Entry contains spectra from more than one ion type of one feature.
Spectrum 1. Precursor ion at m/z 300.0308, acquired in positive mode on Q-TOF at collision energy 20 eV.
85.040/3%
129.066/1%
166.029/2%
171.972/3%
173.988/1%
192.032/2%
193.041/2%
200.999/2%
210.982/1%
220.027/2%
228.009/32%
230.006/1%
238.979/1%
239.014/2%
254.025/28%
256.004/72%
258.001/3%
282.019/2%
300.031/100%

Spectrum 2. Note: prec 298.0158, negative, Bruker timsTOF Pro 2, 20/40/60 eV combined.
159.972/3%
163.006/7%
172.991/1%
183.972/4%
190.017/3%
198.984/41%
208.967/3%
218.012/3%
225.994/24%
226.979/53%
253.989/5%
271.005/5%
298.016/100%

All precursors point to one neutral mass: 299.0235 from 300.0308 as [M+H]+; 299.0231 from 298.0158 as [M-H]-.
1. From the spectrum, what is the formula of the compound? C12H11Cl2N3O2
2. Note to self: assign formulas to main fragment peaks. from the [M+H]+ precursor, 256.004 C10H8Cl2N3O+; 254.025 C11H10Cl2N3+; 228.009 C9H8Cl2N3+
3. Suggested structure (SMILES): c1c(NC(=O)C(C)O)cnn1-c1ccc(Cl)cc1Cl
4. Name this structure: N-[1-(2,4-dichlorophenyl)-1H-pyrazol-4-yl]-2-hydroxypropanamide
